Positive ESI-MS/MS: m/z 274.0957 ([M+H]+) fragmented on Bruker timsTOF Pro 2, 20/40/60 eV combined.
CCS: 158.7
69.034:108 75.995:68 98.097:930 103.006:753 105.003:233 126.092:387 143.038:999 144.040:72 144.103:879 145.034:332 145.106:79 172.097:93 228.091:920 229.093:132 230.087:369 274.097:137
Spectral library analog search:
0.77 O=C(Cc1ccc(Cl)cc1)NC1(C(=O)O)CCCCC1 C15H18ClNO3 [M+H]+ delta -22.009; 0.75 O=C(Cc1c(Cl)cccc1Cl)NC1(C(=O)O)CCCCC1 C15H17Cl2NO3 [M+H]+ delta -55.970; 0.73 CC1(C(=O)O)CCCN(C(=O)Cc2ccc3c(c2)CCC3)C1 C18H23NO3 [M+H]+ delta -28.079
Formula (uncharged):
C11H16ClN3O3
Main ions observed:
228.091 C10H15ClN3O+, 143.038 C6H8ClN2+, 98.097 C6H12N+
Proposed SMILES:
CCC(NC(=O)C(C)(C)n1cc(Cl)cn1)C(=O)O
